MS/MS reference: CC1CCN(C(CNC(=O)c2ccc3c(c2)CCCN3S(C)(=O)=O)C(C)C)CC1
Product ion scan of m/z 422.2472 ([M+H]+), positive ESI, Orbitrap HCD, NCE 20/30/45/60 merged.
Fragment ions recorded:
238.053 1.00
323.142 0.86
422.247 0.73
131.073 0.43
159.068 0.43
244.157 0.16
176.094 0.13
132.081 0.13
